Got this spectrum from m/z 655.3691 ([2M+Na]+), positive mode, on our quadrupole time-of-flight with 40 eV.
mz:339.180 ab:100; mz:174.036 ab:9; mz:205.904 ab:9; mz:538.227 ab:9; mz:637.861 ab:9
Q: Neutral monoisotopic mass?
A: 316.1899
Q: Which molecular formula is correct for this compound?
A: C17H24N4O2
Q: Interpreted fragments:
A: 339.180 C17H24N4NaO2+
